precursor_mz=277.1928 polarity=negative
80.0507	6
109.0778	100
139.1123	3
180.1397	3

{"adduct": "[M-H]-", "formula": "C16H26N2O2", "fragments": "109.0778 C6H9N2-, 80.0507 C5H6N-", "smiles": "C(O)(C(=O)NCCc1ccc[nH]1)C1CCCCCCC1", "instrument": "Bruker timsTOF Pro 2", "collision_energy": "40 eV", "ccs": "168.9"}
